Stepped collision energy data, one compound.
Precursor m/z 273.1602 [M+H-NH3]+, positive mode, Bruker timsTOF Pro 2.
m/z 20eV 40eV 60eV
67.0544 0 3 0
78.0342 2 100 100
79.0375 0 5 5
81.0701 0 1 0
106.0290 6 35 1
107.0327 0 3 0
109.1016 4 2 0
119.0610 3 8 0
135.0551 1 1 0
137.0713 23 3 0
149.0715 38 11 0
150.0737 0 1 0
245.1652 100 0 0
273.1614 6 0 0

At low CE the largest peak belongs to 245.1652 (C15H21N2O+); by high CE, 78.0342 (C5H4N+) is largest.
Q: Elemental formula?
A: C16H23N3O2
Q: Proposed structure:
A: NC(=O)CN(CCC1CCCCC1)C(=O)c1ccccn1
